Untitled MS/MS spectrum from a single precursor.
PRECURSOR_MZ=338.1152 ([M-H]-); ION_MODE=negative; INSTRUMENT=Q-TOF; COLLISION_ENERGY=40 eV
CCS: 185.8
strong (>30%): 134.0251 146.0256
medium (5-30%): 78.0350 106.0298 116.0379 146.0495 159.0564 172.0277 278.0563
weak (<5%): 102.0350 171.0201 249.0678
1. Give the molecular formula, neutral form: C18H17N3O4
2. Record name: N-[4-(2-hydroxyethoxy)phenyl]-2-(3-methyl-1,2,4-oxadiazol-5-yl)benzamide
3. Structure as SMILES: Cc1noc(-c2ccccc2C(=O)Nc2ccc(OCCO)cc2)n1
